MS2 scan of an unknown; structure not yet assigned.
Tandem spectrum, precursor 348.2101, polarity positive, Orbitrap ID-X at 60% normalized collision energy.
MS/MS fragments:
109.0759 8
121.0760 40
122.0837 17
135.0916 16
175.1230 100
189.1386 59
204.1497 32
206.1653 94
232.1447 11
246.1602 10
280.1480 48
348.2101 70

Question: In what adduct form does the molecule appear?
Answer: [M+H]+
Question: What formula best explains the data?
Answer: C19H29N3OS
Question: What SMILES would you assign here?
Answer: O=C(CSC1CCCC1)NCC1CCN(c2ccnc(C)c2)CC1
